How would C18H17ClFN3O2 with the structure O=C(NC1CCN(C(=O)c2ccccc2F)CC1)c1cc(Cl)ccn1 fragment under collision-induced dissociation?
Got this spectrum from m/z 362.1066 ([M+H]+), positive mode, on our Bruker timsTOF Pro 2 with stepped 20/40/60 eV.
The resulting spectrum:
Product m/z: 75.0245; 95.0302; 123.0252; 206.0985; 362.1071
RelativeIntensity: 25; 184; 999; 215; 591
Ion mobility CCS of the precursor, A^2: 177.0
